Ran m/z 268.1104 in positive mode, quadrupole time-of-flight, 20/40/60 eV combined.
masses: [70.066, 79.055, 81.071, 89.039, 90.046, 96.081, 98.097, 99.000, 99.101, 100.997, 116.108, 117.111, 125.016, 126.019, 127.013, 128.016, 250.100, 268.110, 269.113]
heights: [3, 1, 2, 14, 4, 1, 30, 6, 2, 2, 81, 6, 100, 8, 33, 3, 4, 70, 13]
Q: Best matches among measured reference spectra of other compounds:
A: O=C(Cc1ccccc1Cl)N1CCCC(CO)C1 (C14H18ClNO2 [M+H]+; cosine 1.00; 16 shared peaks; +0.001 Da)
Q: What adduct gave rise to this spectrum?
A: [M+H]+
Q: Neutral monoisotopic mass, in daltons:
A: 267.1026
Q: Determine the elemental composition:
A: C14H18ClNO2
Q: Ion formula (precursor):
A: C14H19ClNO2+
Q: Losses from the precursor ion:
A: H2O (water) to 250.100
Q: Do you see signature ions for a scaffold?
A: 125.016 = chlorobenzyl
Q: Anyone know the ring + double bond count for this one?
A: 6
Q: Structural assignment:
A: O=C(Cc1ccc(Cl)cc1)N1CCCC(CO)C1
Q: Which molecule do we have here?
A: 2-(4-chlorophenyl)-1-[3-(hydroxymethyl)piperidin-1-yl]ethan-1-one
